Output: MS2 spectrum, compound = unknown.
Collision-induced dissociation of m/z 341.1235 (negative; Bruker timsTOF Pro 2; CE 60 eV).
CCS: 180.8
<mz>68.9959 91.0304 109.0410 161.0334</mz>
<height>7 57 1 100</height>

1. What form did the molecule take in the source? [M-H]-
2. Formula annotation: C15H17F3N4O2
3. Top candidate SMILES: Cc1noc(C2CC(O)C(CNc3cccc(C(F)(F)F)n3)C2)n1
